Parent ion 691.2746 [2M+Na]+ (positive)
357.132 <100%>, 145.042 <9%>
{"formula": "C19H18N4O2", "fragments": "357.132 C19H18N4NaO2+, 145.042 C8H5N2O+", "smiles": "CN(C(=O)c1cnn2ccccc12)C1CCN(c2ccccc2)C1=O", "instrument": "Bruker timsTOF Pro 2", "collision_energy": "60 eV", "ccs": "290.7"}
